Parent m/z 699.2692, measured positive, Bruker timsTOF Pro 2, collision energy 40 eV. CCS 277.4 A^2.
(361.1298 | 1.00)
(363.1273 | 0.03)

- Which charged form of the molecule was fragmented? [2M+Na]+
- Suggest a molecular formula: C17H23ClN2O3
